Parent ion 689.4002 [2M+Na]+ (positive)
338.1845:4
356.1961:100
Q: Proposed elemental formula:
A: C18H27N3O3
Q: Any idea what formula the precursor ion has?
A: C36H54N6NaO6+
Q: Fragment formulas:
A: 338.1845 C18H25N3NaO2+
Q: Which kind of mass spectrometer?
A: Bruker timsTOF Pro 2
Q: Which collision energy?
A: 60 eV
Q: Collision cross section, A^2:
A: 258.5
